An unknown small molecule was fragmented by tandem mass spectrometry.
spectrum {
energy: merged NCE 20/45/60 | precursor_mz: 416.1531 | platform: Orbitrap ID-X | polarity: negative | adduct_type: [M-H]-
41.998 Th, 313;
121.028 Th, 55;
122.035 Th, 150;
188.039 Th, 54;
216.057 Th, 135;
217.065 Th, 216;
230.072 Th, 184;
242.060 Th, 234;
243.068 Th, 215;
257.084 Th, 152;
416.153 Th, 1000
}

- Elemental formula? C23H20FN5O2
- Inferred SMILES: Cc1nc(-c2noc(-c3ccc(F)cc3)n2)cn1CC(=O)Nc1ccc2c(c1)CCC2
